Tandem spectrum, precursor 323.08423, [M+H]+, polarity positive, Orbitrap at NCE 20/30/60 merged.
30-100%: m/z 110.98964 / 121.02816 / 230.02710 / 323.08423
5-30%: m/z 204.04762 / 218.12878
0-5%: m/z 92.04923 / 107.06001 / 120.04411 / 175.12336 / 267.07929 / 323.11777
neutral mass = 322.0776
precursor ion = C18H15N2O2S+
fragments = 230.02710 C12H8NO2S+, 204.04762 C11H10NOS+, 110.98964 C5H3OS+
formula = C18H14N2O2S
rdbe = 13
groups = amide, benzene ring, thiophene
smiles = O=C(Nc1ccccc1)c1ccc(NC(=O)c2cccs2)cc1
